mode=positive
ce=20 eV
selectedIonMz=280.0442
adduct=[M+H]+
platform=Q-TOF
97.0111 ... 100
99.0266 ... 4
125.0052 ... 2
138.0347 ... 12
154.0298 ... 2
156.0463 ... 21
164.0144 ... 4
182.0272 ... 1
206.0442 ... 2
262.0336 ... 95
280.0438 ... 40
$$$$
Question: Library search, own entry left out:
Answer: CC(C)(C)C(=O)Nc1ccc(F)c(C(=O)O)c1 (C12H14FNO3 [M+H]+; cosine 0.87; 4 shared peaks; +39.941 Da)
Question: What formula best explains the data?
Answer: C13H10FNO3S
Question: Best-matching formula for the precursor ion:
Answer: C13H11FNO3S+
Question: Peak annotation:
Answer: 262.0336 C13H9FNO2S+; 164.0144 C8H3FNO2+; 156.0463 C7H7FNO2+; 138.0347 C7H5FNO+; 97.0111 C5H5S+
Question: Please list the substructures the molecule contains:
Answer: carboxylic acid; amide; benzene ring; thiophene; aryl fluoride
Question: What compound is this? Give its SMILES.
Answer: O=C(Cc1ccsc1)Nc1ccc(F)c(C(=O)O)c1
